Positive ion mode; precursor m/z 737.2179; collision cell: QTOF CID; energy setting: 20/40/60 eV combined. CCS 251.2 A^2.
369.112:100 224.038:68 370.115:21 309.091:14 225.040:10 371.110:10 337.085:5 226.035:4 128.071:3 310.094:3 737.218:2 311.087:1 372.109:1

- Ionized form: [2M+H]+
- What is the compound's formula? C16H20N2O6S
- Which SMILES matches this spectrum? COC(=O)C1CC(O)CN1C(=O)c1cccc(N2CCCS2(=O)=O)c1
